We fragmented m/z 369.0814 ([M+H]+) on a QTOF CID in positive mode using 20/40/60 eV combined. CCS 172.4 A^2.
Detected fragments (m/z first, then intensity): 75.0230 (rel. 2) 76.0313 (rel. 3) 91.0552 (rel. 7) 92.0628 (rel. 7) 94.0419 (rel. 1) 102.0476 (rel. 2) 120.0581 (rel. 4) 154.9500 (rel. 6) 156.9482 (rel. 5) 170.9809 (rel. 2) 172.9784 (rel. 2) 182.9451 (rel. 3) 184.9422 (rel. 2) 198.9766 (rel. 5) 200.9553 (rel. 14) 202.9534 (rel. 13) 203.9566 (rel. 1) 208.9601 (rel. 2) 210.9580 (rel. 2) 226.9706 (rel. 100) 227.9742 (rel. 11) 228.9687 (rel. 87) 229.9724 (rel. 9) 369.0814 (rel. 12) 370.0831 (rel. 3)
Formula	C16H21BrN2O3
Precursor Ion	C16H22BrN2O3+
Diagnostic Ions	91.0552 = benzyl/tropylium
Smiles	CC(=O)N1CCCN(Cc2cc3c(cc2Br)OCCO3)CC1
Name	1-{4-[(7-bromo-2,3-dihydro-1,4-benzodioxin-6-yl)methyl]-1,4-diazepan-1-yl}ethan-1-one
